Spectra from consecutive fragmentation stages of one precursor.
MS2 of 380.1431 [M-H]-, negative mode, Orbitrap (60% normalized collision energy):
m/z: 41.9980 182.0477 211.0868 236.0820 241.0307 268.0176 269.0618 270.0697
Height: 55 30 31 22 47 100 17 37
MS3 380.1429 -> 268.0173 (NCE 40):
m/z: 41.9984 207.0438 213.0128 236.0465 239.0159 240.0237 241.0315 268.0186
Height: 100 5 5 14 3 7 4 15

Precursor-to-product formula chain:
C21H22N3O2S- -(C8H16)-> C13H6N3O2S-
FORMULA: C21H23N3O2S
SMILES: CCN1C(=O)c2cccnc2Sc2cc(NC(=O)C3CCCCC3)ccc21
NAME: N-(6-ETHYL-5-OXO-5,6-DIHYDROPYRIDO[2,3-B][1,5]BENZOTHIAZEPIN-9-YL)CYCLOHEXANECARBOXAMIDE
